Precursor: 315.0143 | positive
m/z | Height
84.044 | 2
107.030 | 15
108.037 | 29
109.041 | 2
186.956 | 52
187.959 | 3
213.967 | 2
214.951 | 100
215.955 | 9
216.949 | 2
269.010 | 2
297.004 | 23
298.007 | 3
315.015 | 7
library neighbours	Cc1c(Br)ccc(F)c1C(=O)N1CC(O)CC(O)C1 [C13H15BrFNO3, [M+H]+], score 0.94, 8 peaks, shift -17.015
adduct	[M+H]+
formula	C12H12BrFN2O2
smiles	C(=O)(NC1CCNC1=O)c1cc(F)cc(Br)c1C
instrument	Bruker timsTOF Pro 2
collision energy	20/40/60 eV combined
ccs	162.5
